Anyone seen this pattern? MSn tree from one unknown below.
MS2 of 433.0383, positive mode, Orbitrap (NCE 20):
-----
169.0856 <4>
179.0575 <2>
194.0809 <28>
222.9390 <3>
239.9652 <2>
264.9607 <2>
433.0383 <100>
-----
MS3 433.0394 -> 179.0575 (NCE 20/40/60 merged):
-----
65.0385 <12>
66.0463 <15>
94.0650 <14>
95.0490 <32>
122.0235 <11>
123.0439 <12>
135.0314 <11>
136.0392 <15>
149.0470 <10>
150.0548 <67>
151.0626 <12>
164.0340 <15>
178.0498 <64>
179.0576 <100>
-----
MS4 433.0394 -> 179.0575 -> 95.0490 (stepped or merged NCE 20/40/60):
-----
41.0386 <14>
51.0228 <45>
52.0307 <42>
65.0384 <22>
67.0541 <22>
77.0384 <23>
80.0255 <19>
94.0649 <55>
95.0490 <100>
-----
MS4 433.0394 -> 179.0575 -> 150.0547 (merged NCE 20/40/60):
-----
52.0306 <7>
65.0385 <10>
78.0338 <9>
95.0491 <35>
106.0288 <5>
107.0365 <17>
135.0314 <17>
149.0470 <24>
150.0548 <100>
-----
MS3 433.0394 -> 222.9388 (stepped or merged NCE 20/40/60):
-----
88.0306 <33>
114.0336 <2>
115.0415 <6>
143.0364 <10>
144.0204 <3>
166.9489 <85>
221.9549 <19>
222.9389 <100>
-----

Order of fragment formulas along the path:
C19H18BrN2O5+ -(C10H9BrNO2)-> C9H9NO3+ -(CHO)-> C8H8NO2+
C19H18BrN2O5+ -(C10H14N2O3)-> C9H4BrO2+
Ion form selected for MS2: [M+H]+
Deduce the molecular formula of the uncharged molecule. C19H17BrN2O5
Structure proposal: COc1cc(OC)c(C=NNC(=O)c2cc3cc(Br)ccc3o2)c(OC)c1
